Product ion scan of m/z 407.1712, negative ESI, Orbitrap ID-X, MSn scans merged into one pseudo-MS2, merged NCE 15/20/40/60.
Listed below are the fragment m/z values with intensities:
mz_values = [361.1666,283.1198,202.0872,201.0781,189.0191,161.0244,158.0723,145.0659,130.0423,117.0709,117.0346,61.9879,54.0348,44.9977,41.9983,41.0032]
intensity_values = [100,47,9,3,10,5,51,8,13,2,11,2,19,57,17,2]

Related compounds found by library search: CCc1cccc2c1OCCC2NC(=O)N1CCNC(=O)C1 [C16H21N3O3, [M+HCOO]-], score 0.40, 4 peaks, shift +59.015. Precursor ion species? [M+HCOO]-. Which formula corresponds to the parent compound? C21H22N4O2. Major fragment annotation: 361.1666 C21H21N4O2-; 283.1198 C15H15N4O2-; 158.0723 C9H8N3-; 130.0423 C9H6O-; 41.9983 CNO-. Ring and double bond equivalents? 13. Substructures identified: amide, alcohol, benzene ring, pyridine, pyrazole. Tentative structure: Cn1cc(C(=O)NCC2(C(O)c3ccccc3)CC2)c(-c2cccnc2)n1.
